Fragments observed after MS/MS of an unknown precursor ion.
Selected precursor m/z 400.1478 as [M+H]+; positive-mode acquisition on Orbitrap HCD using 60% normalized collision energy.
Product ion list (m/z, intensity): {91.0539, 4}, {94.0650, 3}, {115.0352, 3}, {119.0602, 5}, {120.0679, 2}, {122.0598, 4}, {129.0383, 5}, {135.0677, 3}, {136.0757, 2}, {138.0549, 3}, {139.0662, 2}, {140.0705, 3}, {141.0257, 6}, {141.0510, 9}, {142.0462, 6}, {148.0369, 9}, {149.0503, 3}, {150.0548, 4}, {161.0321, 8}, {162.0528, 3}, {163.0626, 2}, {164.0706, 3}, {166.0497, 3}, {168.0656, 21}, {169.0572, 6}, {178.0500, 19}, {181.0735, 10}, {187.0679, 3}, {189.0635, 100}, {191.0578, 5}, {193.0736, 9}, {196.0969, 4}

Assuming [M+H]+, what neutral mass results? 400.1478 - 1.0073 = 399.1405 Da.
Of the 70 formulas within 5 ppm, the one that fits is C18H20F3N3O4 (-0.2 ppm, RDBE 9).
Working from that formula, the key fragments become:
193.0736 C10H11NO3+, loss of C8H10F3N2O
189.0635 C8H8F3N2+, loss of C10H13NO4
181.0735 C9H11NO3+, loss of C9H10F3N2O
178.0500 C9H8NO3+, loss of C9H13F3N2O
169.0572 C8H7F2N2+, loss of C10H14FNO4
168.0656 C8H10NO3+, loss of C10H11F3N2O
161.0321 C6H4F3N2+, loss of C12H17NO4
142.0462 C7H6F2N+, loss of C11H15FN2O4
141.0257 C6H3F2N2+, loss of C12H18FNO4
Final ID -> COc1cc(NC(=O)Cn2nc(C(F)(F)F)c3c2CCC3)cc(OC)c1OC | C18H20F3N3O4
